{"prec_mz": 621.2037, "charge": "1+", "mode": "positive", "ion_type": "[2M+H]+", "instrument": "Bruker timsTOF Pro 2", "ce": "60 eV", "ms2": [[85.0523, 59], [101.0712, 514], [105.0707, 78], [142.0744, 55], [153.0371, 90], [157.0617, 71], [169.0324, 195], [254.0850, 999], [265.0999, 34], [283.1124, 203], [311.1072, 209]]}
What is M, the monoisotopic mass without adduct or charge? 310.0987. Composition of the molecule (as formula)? C14H18N2O4S. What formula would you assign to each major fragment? 265.0999 C13H17N2O2S+, 254.0850 C12H16NO3S+, 169.0324 C8H9O2S+, 153.0371 C8H9OS+, 142.0744 C6H10N2O2+, 105.0707 C8H9+, 101.0712 C4H9N2O+. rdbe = 7. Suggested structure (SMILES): c1cc(S(=O)(=O)CC(=O)N2CCNC(=O)C2)cc(C)c1C.
